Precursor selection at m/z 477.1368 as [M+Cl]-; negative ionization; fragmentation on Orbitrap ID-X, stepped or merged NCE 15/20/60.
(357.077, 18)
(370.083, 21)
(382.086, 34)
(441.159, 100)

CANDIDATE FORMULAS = C25H23ClN6 (+0.3 ppm), C17H26F4N4O3S (+2.8 ppm), C17H30O13 (-2.8 ppm), C23H27FN4S2 (+2.9 ppm), C12H27FN10O3S2 (-4.3 ppm); 110 CHNOPSFCl formulas within 5 ppm
FORMULA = C25H23ClN6
PRECURSOR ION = C25H23Cl2N6-
FRAGMENTS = 441.159 C25H22ClN6-, 382.086 C22H13ClN5-, 357.077 C20H12ClN5-
CLASS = Phenylbenzimidazoles
SMILES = CN1CCN(c2ccc3nc(-c4ccc5nc(-c6ccc(Cl)cc6)[nH]c5c4)[nH]c3c2)CC1
NAME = 2'-(4-Chlorophenyl)-6-(4-methylpiperazin-1-yl)-1H,3'H-2,5'-bibenzimidazole
